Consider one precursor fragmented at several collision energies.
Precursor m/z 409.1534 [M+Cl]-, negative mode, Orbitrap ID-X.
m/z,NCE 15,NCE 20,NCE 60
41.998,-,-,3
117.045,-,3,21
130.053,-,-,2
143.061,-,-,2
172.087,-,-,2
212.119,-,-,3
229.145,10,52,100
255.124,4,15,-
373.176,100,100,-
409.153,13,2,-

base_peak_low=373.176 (C21H21N6O-); base_peak_high=229.145 (C13H17N4-)
What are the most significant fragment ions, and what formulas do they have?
373.176 C21H21N6O-, 255.124 C14H15N4O-, 229.145 C13H17N4-, 117.045 C7H5N2-
Q: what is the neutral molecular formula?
C21H22N6O
Which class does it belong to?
Benzenoids > Benzene and substituted derivatives > N-phenylureas
Can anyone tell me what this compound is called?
Glasdegib
Suggested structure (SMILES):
CN1CCC(NC(=O)Nc2ccc(C#N)cc2)CC1c1nc2ccccc2[nH]1
